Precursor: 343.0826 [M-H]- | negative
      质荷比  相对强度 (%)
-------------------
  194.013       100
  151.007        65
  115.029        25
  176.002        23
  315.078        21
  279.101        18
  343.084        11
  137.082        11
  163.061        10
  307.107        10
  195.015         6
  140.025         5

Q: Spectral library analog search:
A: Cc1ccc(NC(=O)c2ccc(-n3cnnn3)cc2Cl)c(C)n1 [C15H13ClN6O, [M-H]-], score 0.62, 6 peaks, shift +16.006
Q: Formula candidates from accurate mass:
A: C14H13ClN8O (-0.6 ppm), C15H17FO8 (-2.5 ppm), C14H21ClF3O2P (-6.1 ppm); 99 CHNOPSFCl formulas within 10 ppm
Q: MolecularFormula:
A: C14H13ClN8O
Q: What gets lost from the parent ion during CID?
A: ClH (hydrogen chloride) to 307.107
Q: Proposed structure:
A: O=C(NCc1nc(C2CC2)n[nH]1)c1ccc(-n2cnnn2)cc1Cl
Q: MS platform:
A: Bruker timsTOF Pro 2
Q: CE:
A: 20/40/60 eV combined
Q: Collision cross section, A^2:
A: 193.3
